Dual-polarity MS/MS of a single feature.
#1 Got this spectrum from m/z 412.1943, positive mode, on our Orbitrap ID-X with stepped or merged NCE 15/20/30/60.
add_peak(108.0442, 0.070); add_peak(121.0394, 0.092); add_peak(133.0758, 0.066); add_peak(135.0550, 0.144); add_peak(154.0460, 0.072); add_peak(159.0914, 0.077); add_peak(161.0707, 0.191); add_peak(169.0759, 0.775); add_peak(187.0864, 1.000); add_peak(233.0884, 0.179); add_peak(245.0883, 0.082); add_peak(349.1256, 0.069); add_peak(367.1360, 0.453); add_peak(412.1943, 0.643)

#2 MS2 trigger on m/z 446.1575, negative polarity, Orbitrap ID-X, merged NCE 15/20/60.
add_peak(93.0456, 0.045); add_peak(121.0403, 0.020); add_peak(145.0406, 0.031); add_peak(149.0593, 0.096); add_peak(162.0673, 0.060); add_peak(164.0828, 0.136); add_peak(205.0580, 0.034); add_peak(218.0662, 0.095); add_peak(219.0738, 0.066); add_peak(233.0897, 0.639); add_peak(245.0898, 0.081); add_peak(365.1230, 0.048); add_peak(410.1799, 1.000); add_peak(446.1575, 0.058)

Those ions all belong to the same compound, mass 411.1870 from 412.1943 as [M+H]+, 411.1881 from 446.1575 as [M+Cl]-.
Formula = C22H23F2N5O
Fragments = from the [M+H]+ precursor, 367.1360 C20H17F2N4O+, 233.0884 C13H11F2N2+, 187.0864 C11H11N2O+, 169.0759 C11H9N2+, 161.0707 C9H9N2O+
Smiles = c1(F)cc(-c2cnc(C3CCN(c4ncccc4C(=O)N(C)C)CC3)[nH]2)ccc1F
